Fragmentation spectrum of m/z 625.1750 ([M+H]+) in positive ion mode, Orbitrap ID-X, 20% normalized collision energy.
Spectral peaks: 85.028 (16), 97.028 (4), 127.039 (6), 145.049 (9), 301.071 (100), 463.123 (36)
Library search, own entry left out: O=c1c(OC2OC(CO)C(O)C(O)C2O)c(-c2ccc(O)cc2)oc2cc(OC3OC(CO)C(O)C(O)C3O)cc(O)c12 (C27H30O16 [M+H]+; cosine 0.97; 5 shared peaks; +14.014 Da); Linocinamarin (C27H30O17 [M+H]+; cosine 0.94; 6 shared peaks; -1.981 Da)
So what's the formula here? C28H32O16
NP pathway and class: Shikimates and Phenylpropanoids / Flavonoids / Flavonols
Detected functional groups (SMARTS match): phenol, alcohol, methoxy, glycoside, benzene ring
What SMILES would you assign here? COc1cc(O)c2c(=O)c(OC3OC(CO)C(O)C(O)C3O)c(-c3ccc(OC4OC(CO)C(O)C(O)C4O)cc3)oc2c1
What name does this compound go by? Complanatuside
Taxa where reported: Astragalus complanatus, Anthyllis onobrychoides
